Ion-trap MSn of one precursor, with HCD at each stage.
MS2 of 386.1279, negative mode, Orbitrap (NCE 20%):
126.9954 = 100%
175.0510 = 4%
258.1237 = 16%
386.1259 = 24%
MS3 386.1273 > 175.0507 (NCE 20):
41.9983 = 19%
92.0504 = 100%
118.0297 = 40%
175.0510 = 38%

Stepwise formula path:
C20H21ClN3O3- -(C11H14ClNO)-> C9H7N2O2-
adduct: [M-H]-
formula: C20H22ClN3O3
class: N-phenylureas
smiles: CNC(=O)c1cccc(NC(=O)N2CCC(Oc3ccccc3Cl)CC2)c1
